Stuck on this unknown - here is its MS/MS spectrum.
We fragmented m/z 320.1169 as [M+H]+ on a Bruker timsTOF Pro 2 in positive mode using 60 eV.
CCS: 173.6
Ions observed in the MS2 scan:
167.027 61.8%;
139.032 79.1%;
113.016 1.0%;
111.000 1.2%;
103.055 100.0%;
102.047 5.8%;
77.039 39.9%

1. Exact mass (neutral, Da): 319.1088
2. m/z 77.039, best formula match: C6H5+
3. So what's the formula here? C16H18ClN3O2
4. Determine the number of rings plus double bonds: 9
5. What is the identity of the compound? 5-[1-(2-chloro-4,5-dimethylbenzoyl)pyrrolidin-3-yl]-3-methyl-1,2,4-oxadiazole
6. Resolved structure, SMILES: Cc1noc(C2CCN(C(=O)c3cc(C)c(C)cc3Cl)C2)n1
